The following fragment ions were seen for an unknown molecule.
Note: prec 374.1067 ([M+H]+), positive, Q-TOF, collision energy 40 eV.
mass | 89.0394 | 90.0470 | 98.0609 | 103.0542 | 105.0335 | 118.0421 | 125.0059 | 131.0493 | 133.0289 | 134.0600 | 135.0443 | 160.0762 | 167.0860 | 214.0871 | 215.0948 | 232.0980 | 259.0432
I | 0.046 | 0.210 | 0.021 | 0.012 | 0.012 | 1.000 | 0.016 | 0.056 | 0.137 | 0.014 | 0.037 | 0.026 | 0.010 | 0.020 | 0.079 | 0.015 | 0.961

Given [M+H]+, one obtains M = 374.1067 - 1.0073 = 373.0994 Da.
118 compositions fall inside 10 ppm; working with C19H19NO5S (+2.8 ppm; RDBE 11).
Peak-by-peak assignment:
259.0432 C14H11O3S+, loss of C5H9NO2
131.0493 C9H7O+, loss of C10H13NO4S
118.0421 C8H6O+, loss of C11H14NO4S
90.0470 C7H6+, loss of C12H14NO5S
89.0394 C7H5+, loss of C12H15NO5S
Substructures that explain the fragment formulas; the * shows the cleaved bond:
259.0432 *C(=O)c1cccc(CS(=O)(=O)c2ccccc2)c1
118.0421 *Cc1cccc(C(*)=O)c1
90.0470 *Cc1cccc(*)c1
89.0394 *Cc1cccc(*)c1
Here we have (1s,3s)-3-{3-[(benzenesulfonyl)methyl]benzamido}cyclobutane-1-carboxylic acid, C19H19NO5S, whose SMILES is O=C(O)C1CC(NC(=O)c2cccc(CS(=O)(=O)c3ccccc3)c2)C1.
